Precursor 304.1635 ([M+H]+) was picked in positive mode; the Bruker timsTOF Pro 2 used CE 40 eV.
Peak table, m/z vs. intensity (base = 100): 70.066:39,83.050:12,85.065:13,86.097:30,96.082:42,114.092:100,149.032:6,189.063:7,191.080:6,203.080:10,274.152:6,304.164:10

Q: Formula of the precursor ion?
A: C14H21F3N3O+
Q: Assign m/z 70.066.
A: C4H8N+
Q: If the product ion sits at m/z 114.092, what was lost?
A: C8H9F3N2
Q: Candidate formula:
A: C14H20F3N3O
Q: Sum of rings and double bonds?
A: 5
Q: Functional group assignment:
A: secondary amine; imidazole; trifluoromethyl
Q: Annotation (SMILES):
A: CC1OCCC1NCC1CCc2nc(C(F)(F)F)cn2C1
